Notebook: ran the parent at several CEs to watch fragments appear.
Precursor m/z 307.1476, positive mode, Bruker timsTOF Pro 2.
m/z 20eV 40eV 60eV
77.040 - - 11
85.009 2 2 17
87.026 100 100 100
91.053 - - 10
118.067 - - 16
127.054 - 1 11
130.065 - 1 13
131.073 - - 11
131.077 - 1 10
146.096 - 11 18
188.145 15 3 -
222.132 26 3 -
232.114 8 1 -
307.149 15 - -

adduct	[M+H]+
fragments	146.096 C10H12N+; 131.073 C9H9N+; 130.065 C9H8N+; 118.067 C5H12NS+; 87.026 C4H7S+; 85.009 C4H5S+; 77.040 C6H5+
formula	C16H22N2O2S
smiles	CCCc1ccccc1NC(=O)C(=O)N(C)C1CCSC1
